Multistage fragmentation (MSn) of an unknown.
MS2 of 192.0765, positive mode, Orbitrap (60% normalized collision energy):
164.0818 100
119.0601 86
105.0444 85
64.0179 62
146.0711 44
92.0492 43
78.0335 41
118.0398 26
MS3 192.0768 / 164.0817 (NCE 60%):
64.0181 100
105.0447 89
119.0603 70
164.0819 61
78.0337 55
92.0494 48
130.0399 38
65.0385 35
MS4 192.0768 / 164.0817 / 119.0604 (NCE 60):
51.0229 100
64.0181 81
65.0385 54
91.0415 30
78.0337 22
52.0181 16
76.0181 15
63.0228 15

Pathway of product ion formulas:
C9H10N3O2+, minus CO gives C8H10N3O+, minus CH3NO gives C7H7N2+
How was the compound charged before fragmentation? [M+H]+. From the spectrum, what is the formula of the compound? C9H9N3O2. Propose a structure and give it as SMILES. Cc1nn(C)c2nc(C(=O)O)ccc12.
